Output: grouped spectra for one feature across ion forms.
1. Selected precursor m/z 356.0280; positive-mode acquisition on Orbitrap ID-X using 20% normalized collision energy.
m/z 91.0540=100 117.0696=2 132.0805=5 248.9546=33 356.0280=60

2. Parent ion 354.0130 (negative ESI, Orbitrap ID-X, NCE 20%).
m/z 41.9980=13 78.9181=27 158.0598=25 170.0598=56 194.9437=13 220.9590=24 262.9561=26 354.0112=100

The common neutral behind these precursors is 355.0207 from 356.0280 as [M+H]+; 355.0203 from 354.0130 as [M-H]-.
Formula	C18H14BrNO2
Fragments	from the [M-H]- precursor, 262.9561 C11H6BrNO2-, 220.9590 C10H6BrO-, 170.0598 C11H8NO-, 158.0598 C10H8NO-, 78.9181 Br-
Smiles	O=C(NCc1ccccc1)C1=Cc2cc(Br)ccc2OC=C1
